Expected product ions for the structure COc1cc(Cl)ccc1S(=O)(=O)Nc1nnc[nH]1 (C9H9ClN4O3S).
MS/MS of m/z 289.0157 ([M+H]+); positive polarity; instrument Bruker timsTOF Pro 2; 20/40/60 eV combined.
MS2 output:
74.0154/7% (C6H2+)
75.0232/21% (C6H3+)
77.0389/31% (C6H5+)
93.0337/8% (C6H5O+)
94.0413/11%
97.9920/8%
110.9999/72% (C6H4Cl+)
113.0154/9% (C6H6Cl+)
125.9870/26%
157.0055/22%
204.9727/100% (C7H6ClO3S+)
289.0162/19% (C9H10ClN4O3S+)
